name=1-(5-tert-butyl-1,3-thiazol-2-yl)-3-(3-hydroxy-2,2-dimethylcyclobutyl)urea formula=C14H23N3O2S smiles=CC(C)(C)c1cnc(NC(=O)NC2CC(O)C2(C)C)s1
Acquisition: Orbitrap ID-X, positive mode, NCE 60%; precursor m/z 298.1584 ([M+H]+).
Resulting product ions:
157.0793 1.000 C7H13N2S+; 142.0559 0.415 C6H10N2S+; 101.0165 0.209 C3H5N2S+; 141.0480 0.076 C6H9N2S+; 57.0696 0.066 C4H9+; 183.0591 0.053 C8H11N2OS+; 81.0696 0.036 C6H9+; 127.0324 0.028
